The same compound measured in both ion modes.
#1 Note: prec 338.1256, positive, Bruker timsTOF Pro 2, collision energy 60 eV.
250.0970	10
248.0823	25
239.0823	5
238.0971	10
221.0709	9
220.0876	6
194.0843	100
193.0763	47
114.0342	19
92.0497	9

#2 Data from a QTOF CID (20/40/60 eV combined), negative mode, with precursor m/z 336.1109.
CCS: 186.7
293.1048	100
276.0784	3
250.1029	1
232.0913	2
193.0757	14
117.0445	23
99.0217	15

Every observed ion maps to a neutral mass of 337.1183 from 338.1256 as [M+H]+; 337.1182 from 336.1109 as [M-H]-.
FORMULA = C17H15N5O3
FRAGMENTS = from the [M+H]+ precursor, 250.0970 C15H12N3O+; 248.0823 C15H10N3O+; 238.0971 C14H12N3O+; 194.0843 C13H10N2+; 193.0763 C13H9N2+
SMILES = c1(C(=O)NC(C(N)=O)C(N)=O)ccc(-n2cnc3ccccc32)cc1
